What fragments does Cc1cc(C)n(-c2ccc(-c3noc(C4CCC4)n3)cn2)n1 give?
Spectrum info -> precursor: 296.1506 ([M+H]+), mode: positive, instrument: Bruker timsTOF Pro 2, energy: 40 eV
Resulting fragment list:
172.0618   6
173.0838   4
174.0689   5 (C9H8N3O+)
199.0988   11
214.1097   27 (C11H12N5+)
215.0934   61
225.0940   4
268.1201   100 (C14H14N5O+)
CCS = 175.4
